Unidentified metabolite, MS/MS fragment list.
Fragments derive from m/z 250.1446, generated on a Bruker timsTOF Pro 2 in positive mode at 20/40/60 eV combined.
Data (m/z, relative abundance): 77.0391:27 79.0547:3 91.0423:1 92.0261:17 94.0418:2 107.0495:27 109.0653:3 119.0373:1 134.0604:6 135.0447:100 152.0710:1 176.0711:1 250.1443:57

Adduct [M+H]+ -> M = 250.1446 - 1.0073 = 249.1373 Da
Mass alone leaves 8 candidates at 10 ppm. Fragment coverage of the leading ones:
C7H19N7OS +0.6 ppm, 58%
C14H19NO3 +3.3 ppm, 100%
C12H16FN5 -6.6 ppm, 16%
C9H20ClN5O +6.8 ppm, 65%
C7H16FN7O2 +9.5 ppm, 71%
Scoring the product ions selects C14H19NO3 (mass error +3.3 ppm, RDBE 6).
Assign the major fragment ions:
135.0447 C8H7O2+, loss of C6H13NO; methylenedioxybenzyl or methoxybenzoyl
134.0604 C8H8NO+, loss of C6H12O2
107.0495 C7H7O+, loss of C7H13NO2
92.0261 C6H4O+, loss of C8H16NO2
77.0391 C6H5+, loss of C8H15NO3; phenyl
These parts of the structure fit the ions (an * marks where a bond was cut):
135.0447 *C(=O)c1cccc(OC)c1
107.0495 *c1cccc(OC)c1
92.0261 *Oc1cccc(*)c1
77.0391 *c1cccc(*)c1
Spectrum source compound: COc1cccc(C(=O)NC2COCC2(C)C)c1, C14H19NO3.
